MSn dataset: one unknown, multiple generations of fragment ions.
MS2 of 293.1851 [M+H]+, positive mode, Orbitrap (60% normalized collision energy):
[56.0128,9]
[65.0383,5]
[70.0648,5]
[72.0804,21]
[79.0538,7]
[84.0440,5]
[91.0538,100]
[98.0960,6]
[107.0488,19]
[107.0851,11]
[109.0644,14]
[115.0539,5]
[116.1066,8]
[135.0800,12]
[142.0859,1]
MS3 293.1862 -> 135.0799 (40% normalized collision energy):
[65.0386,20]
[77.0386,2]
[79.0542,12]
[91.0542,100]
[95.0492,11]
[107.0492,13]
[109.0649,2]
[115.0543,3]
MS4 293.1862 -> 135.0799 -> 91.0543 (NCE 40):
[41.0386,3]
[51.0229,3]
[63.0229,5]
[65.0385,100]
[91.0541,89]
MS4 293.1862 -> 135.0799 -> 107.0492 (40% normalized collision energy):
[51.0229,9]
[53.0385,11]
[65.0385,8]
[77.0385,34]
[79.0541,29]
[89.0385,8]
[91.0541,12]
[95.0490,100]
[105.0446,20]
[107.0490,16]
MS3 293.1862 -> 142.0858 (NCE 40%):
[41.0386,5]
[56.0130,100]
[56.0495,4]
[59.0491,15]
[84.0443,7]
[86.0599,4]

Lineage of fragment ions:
C16H25N2O3+ -(C7H14N2O2)-> C9H11O+ -(C2H4O)-> C7H7+
C16H25N2O3+ -(C7H14N2O2)-> C9H11O+ -(C2H4)-> C7H7O+
C16H25N2O3+ -(C9H13NO)-> C7H12NO2+
- Which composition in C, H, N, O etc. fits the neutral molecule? C16H24N2O3
- What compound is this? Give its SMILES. C1(C)CN(C(=O)NCc2ccccc2OCC)CCCO1
